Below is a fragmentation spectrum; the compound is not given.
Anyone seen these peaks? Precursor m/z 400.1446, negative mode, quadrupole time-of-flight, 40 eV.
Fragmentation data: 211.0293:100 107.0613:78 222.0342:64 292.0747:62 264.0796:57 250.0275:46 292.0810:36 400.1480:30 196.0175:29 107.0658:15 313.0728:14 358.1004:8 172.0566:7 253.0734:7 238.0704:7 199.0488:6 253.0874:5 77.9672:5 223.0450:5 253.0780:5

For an [M-H]- ion, the uncharged species has mass 400.1446 + 1.0073 = 401.1519 Da.
Accurate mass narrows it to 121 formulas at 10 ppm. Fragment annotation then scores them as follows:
C19H23N5O3S -0.7 ppm, 97%
C17H17F2N9O -1.3 ppm, 97%
C13H24N9O2PS +1.9 ppm, 96%
Coverage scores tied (C19H23N5O3S, C17H17F2N9O); formula set to C19H23N5O3S (-0.7 ppm, RDBE 11).
Fragment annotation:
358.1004 C16H16N5O3S-, loss of propene (C3H6)
292.0747 C13H14N3O3S-, loss of C6H8N2
264.0796 C12H14N3O2S-, loss of C7H8N2O
250.0275 C10H8N3O3S-, loss of C9H14N2
222.0342 C9H8N3O2S-, loss of C10H14N2O
196.0175 C7H6N3O2S-, loss of C12H16N2O
107.0613 C6H7N2-, loss of C13H15N3O3S
77.9672 NO2S-, loss of C19H22N4O
Annotation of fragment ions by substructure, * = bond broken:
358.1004 *n1c(CCC(=O)Nc2ccc(C)cn2)nc2cc(S(N)(=O)=O)ccc21
292.0747 *C(=O)CCc1nc2cc(S(N)(=O)=O)ccc2n1CCC
264.0796 *CCc1nc2cc(S(N)(=O)=O)ccc2n1CCC
250.0275 *C(=O)CCc1nc2cc(S(N)(=O)=O)ccc2n1*
In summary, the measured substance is CCCn1c(CCC(=O)Nc2ccc(C)cn2)nc2cc(S(N)(=O)=O)ccc21, of composition C19H23N5O3S.
